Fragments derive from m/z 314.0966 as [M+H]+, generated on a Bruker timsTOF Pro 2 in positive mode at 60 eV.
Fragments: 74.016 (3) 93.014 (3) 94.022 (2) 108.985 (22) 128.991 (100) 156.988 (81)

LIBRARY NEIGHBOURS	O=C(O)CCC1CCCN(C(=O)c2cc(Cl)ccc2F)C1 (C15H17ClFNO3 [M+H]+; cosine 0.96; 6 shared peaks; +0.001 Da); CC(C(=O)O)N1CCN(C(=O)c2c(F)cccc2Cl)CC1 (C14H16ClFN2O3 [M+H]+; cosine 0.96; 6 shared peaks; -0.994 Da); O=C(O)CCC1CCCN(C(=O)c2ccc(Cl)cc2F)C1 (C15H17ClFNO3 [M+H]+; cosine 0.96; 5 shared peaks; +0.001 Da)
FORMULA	C15H17ClFNO3
FRAGMENTS	128.991 C6H3ClF+
SMILES	CCOC(=O)C1CCN(C(=O)c2cc(Cl)ccc2F)CC1
